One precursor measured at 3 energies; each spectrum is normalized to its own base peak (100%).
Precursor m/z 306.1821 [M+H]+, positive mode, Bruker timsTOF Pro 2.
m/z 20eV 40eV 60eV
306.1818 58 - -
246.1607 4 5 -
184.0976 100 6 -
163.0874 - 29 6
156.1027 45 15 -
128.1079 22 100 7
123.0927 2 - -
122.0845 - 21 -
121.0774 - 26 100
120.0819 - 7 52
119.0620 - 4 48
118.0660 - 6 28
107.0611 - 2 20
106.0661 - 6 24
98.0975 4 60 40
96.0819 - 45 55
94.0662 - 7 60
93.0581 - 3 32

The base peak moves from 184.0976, C9H14NO3+, at the lowest energy to 121.0774, C7H9N2+, at the highest.
Question: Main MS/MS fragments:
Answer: 184.0976 C9H14NO3+; 163.0874 C9H11N2O+; 156.1027 C8H14NO2+; 128.1079 C7H14NO+; 122.0845 C7H10N2+; 121.0774 C7H9N2+; 119.0620 C7H7N2+; 107.0611 C6H7N2+
Question: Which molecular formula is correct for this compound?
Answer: C16H23N3O3
Question: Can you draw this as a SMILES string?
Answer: COC1CCCCN(CC(=O)NCc2ccncc2C)C1=O
